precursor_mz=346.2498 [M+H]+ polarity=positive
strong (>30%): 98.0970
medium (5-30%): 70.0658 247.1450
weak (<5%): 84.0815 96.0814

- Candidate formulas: C17H32FN3O3 (-0.7 ppm), C20H31N3O2 (+2.6 ppm), C10H29F2N9O2 (+3.8 ppm), C15H31F4N3O (+6.4 ppm), C13H28FN9O (+7.1 ppm); 14 CHNOPSFCl formulas within 10 ppm
- Which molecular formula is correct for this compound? C20H31N3O2
- What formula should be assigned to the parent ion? C20H32N3O2+
- Assign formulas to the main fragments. 247.1450 C14H19N2O2+; 98.0970 C6H12N+; 70.0658 C4H8N+
- functional_groups: tertiary amine, urea, benzene ring, piperidine
- Give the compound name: 2-methyl-N-({4-[(1-methylpiperidin-4-yl)oxy]phenyl}methyl)piperidine-1-carboxamide
- Structure, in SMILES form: CC1CCCCN1C(=O)NCc1ccc(OC2CCN(C)CC2)cc1
- Instrument: Bruker timsTOF Pro 2
- Energy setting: 60 eV
- Collision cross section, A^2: 202.5
